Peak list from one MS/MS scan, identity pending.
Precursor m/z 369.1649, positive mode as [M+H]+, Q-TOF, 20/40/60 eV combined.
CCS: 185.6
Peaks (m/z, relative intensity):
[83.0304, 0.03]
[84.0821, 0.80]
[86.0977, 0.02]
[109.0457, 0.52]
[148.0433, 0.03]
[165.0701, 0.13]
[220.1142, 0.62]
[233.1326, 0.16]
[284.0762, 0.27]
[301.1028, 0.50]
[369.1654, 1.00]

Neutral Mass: 368.1570
Fragments: 301.1028 C13H18FN2O3S+, 284.0762 C13H15FNO3S+, 220.1142 C13H15FNO+, 109.0457 C7H6F+, 84.0821 C5H10N+
Formula: C18H25FN2O3S
Smiles: O=C(Cc1ccc(F)cc1)N1CCCC(S(=O)(=O)NC2CCCC2)C1
